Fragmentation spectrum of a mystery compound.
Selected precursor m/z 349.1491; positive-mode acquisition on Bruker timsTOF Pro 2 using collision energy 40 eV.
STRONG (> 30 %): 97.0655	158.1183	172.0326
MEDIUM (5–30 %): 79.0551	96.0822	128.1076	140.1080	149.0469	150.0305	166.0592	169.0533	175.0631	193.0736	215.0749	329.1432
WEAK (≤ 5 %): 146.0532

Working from [M+H]+: M = 349.1491 - 1.0073 = 348.1418 Da.
70 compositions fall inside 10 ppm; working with C14H19F3N4O3 (+2.6 ppm; RDBE 6).
Annotated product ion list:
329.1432 C14H19F2N4O3+, loss of hydrogen fluoride (FH)
166.0592 C5H7F3N3+, loss of C9H13NO3
158.1183 C8H16NO2+, loss of C6H4F3N3O
140.1080 C8H14NO+, loss of C6H6F3N3O2
128.1076 C7H14NO+, loss of C7H6F3N3O2
97.0655 C6H9O+, loss of C8H11F3N4O2
96.0822 C6H10N+, loss of C8H10F3N3O3
Structural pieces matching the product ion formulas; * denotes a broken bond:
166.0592 *Nc1cn(C)nc1C(F)(F)F
158.1183 *N1CCOC2(CCOCC2)C1
97.0655 *CC1(*)CCOCC1
The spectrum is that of N-[1-methyl-3-(trifluoromethyl)-1H-pyrazol-4-yl]-1,9-dioxa-4-azaspiro[5.5]undecane-4-carboxamide, C14H19F3N4O3, SMILES Cn1cc(NC(=O)N2CCOC3(CCOCC3)C2)c(C(F)(F)F)n1.
